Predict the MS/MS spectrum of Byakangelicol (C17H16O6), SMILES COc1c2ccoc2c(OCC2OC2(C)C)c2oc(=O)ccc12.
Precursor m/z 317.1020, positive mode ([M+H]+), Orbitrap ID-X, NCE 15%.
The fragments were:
mz 233.0447 intens 1.00
mz 231.0291 intens 0.96
mz 85.0644 intens 0.13
mz 67.0539 intens 0.07
mz 317.1027 intens 0.05
mz 299.0921 intens 0.04
